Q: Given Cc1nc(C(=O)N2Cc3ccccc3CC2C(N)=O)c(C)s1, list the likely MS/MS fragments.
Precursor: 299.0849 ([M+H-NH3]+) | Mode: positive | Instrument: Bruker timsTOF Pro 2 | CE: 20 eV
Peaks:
- 0-5%: 191.118; 130.066 [C9H8N+]
- 5-30%: 171.025
- 30-100%: 140.017 [C6H6NOS+]; 271.091 [C15H15N2OS+]
Collision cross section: 170.5
